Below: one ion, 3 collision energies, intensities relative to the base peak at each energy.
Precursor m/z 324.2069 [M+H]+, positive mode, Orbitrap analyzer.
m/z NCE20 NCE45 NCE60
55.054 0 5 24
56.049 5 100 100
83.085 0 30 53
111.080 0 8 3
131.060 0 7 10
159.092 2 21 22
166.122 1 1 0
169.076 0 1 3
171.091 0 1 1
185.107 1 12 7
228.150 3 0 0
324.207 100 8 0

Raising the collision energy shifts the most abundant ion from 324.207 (C20H26N3O+) to 56.049 (C3H6N+).
fragments: 185.107 C12H13N2+; 159.092 C10H11N2+; 83.085 C6H11+; 56.049 C3H6N+; 55.054 C4H7+
formula: C20H25N3O
smiles: O=C(CC1CCCC1)N1CC(n2c(C3CC3)nc3ccccc32)C1
